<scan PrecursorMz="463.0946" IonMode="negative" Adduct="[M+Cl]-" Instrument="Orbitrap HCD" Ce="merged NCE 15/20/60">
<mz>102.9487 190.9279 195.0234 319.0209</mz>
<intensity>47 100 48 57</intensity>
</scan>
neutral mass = 428.1251
candidate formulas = C21H21ClN4O4 (+0.2 ppm), C10H26ClFN6O7S (-1.0 ppm), C24H22F2O3S (-1.3 ppm), C15H24F3N4O3PS (-1.6 ppm); 128 CHNOPSFCl formulas within 5 ppm
formula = C21H21ClN4O4
groups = methoxy; urea; benzene ring; aryl chloride
smiles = COc1ccc(-c2ccc(=O)n(CCNC(=O)Nc3ccccc3Cl)n2)cc1OC
